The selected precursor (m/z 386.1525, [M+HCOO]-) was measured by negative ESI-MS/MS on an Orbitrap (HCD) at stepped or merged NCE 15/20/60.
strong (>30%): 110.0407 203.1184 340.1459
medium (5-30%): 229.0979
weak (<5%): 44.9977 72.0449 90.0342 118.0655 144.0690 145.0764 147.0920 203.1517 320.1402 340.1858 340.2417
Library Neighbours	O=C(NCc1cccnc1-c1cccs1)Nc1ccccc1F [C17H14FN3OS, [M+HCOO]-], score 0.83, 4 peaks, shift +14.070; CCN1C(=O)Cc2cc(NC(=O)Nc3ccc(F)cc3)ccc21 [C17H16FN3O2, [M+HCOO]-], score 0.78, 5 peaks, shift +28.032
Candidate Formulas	C19H20FN3O2 (+1.0 ppm), C12H28N3O4PS (+1.4 ppm), C11H24FN5O4S (+2.9 ppm); 24 CHNOPSFCl formulas within 5 ppm
Formula	C19H20FN3O2
Groups	amide; urea; benzene ring; aryl fluoride
Smiles	CCC(=O)N1CCc2ccc(NC(=O)Nc3ccccc3F)cc2C1
